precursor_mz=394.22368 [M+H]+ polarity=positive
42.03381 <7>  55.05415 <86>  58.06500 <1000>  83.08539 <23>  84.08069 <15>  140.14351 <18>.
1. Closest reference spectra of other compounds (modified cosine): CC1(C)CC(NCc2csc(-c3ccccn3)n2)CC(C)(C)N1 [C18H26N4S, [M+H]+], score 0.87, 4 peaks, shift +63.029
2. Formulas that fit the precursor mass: C22H27N5O2 (-0.2 ppm), C13H29FN9O2P (-0.5 ppm), C21H32ClN3O2 (-4.8 ppm); 24 CHNOPSFCl formulas within 5 ppm
3. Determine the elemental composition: C22H27N5O2
4. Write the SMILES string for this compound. c1cc(-c2ccc(-c3cn[nH]c3)cc2O)nnc1OC1CC(C)(C)NC(C)(C)C1
5. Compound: Branaplam
6. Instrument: Orbitrap ID-X
7. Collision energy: 60% (normalized)
